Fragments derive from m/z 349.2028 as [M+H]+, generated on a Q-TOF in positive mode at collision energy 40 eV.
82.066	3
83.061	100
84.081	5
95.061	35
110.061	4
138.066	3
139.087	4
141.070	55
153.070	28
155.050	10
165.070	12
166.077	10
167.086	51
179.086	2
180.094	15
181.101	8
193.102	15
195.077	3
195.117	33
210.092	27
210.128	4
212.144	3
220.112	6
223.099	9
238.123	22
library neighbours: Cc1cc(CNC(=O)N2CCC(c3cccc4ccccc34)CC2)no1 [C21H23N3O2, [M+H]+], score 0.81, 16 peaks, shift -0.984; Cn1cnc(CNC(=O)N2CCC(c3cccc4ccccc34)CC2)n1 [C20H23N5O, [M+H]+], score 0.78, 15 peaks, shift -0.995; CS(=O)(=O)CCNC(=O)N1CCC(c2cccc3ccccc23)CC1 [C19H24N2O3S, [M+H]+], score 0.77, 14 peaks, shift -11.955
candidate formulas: C13H26ClFN8 (+0.6 ppm), C21H24N4O (+1.5 ppm), C9H27F2N8O2P (-2.1 ppm), C17H32O5S (-4.4 ppm), C13H28F4N4S (-4.5 ppm); 35 CHNOPSFCl formulas within 10 ppm
formula: C21H24N4O
fragments: 238.123 C16H16NO+, 210.092 C14H12NO+, 195.117 C15H15+, 167.086 C13H11+, 153.070 C12H9+, 141.070 C11H9+, 95.061 C5H7N2+, 83.061 C4H7N2+
smiles: C1CN(C(=O)NCc2c[nH]nc2C)CCC1c1cccc2ccccc12
